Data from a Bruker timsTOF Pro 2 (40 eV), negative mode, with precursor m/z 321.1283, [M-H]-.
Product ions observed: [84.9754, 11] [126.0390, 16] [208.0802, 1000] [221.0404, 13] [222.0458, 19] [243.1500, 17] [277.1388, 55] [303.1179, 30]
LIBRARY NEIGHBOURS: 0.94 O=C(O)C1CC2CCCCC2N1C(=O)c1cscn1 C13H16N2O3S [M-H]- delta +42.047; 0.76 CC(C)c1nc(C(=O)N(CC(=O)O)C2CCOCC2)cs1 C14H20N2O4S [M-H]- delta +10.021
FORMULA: C16H22N2O3S
SMILES: OC(=O)C1CC2CCCCC2N1C(=O)c1csc(C(C)C)n1
